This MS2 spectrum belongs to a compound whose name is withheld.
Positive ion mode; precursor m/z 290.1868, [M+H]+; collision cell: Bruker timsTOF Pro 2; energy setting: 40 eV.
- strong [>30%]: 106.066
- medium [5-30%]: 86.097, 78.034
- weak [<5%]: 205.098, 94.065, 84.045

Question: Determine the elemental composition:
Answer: C16H23N3O2
Question: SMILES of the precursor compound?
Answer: CC(C)CN1CC(C(=O)NCCc2ccccn2)CC1=O
Question: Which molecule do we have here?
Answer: 1-(2-methylpropyl)-5-oxo-N-[2-(pyridin-2-yl)ethyl]pyrrolidine-3-carboxamide
